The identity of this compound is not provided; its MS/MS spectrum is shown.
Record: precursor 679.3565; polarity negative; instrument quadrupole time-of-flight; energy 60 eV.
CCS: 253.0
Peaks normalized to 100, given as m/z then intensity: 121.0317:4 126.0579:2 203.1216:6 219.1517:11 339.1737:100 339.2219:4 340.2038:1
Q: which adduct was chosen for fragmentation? [2M-H]-
What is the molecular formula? C17H28N2O3S
Putative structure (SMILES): CC(C)CS(=O)(=O)N1CCC(NC(C)c2cccc(O)c2)CC1
Identified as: 3-(1-{[1-(2-methylpropanesulfonyl)piperidin-4-yl]amino}ethyl)phenol
